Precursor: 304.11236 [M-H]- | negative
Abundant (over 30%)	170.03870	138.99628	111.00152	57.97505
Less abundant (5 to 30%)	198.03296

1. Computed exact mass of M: 305.1198
2. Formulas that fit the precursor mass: C15H19N3O2S (-0.5 ppm), C13H21FNO4P (+1.4 ppm), C10H19F4N3OS (+3.7 ppm); 21 CHNOPSFCl formulas within 5 ppm
3. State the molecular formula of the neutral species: C15H19N3O2S
4. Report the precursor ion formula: C15H18N3O2S-
5. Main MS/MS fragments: 170.03870 C6H8N3OS-
6. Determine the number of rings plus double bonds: 8
7. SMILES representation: CNC(=O)Cn1c(CO)cnc1SCc1ccccc1C
8. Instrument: Orbitrap ID-X
9. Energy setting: NCE 60%
